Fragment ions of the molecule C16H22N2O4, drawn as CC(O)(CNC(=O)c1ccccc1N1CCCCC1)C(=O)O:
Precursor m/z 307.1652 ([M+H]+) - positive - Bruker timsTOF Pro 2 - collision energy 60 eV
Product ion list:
[77.0392 216][C6H5+] [91.0547 258] [106.0658 149][C7H8N+] [115.0547 333][C9H7+] [117.0577 805][C8H7N+] [128.0588 236] [130.0655 497][C9H8N+] [132.0449 229][C8H6NO+] [132.0812 999][C9H10N+] [142.0666 157][C10H8N+] [154.0659 242][C11H8N+] [155.0729 206][C11H9N+] [160.0761 513][C10H10NO+] [168.0811 211][C12H10N+] [170.0968 399][C12H12N+]
